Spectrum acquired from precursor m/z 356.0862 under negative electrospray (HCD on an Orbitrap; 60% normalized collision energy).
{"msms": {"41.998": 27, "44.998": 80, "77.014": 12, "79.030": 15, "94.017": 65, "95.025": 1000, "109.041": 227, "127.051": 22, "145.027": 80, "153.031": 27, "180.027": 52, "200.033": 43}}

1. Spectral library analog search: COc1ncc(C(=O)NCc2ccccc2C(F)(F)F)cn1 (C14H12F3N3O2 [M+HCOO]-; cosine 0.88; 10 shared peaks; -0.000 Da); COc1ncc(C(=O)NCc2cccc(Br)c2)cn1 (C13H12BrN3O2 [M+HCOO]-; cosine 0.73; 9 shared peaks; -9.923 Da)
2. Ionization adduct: [M+HCOO]-
3. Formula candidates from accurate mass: C12H9N9O2 (+0.2 ppm), C14H12F3N3O2 (-0.5 ppm), C17H11F2N3O (+3.1 ppm), C8H18Cl2F3N5 (-3.7 ppm), C11H13N5O6 (+4.5 ppm); 26 CHNOPSFCl formulas within 5 ppm
4. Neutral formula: C14H12F3N3O2
5. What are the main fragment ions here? 145.027 C7H4F3-, 109.041 C5H5N2O-, 95.025 C4H3N2O-
6. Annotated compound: 2-METHOXY-N-{[4-(TRIFLUOROMETHYL)PHENYL]METHYL}PYRIMIDINE-5-CARBOXAMIDE
7. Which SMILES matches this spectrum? COc1ncc(C(=O)NCc2ccc(C(F)(F)F)cc2)cn1
